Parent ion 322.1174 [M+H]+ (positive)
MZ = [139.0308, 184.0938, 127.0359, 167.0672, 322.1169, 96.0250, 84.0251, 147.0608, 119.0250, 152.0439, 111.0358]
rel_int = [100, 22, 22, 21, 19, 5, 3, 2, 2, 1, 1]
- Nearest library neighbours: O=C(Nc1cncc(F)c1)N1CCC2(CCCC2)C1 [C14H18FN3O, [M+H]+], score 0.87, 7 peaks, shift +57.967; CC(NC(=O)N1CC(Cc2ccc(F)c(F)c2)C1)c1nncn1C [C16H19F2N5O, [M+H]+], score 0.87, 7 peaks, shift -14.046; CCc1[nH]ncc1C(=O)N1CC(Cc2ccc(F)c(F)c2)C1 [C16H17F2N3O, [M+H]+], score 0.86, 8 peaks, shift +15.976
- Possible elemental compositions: C16H14F3N3O (+3.8 ppm), C14H11N9O (+4.6 ppm), C12H20ClF4NO2 (-5.4 ppm); 51 CHNOPSFCl formulas within 10 ppm
- Write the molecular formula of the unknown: C16H14F3N3O
- Please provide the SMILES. O=C(Nc1cncc(F)c1)N1CCCC1c1ccc(F)cc1F
- Instrument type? Bruker timsTOF Pro 2
- Energy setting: 20/40/60 eV combined
- Collision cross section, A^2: 172.9
